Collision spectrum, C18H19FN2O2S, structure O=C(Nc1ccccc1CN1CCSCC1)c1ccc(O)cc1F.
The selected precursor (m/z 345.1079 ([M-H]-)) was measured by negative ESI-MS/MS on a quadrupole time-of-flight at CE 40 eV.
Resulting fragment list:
masses: [91.0193, 110.0177, 111.0251, 147.0927, 181.0536, 194.0612, 209.0482, 215.0752, 223.0641, 345.1082]
heights: [0.03, 0.03, 1.00, 0.23, 0.04, 0.17, 0.08, 0.03, 0.04, 0.10]
label: ["C6H3O-", "C6H3FO-", "C6H4FO-", "C9H11N2-", "C12H7NO-", "C13H8NO-", "C13H7NO2-", "C13H10FNO-", "C14H9NO2-", "C18H18FN2O2S-"]
Ion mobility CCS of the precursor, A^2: 182.6
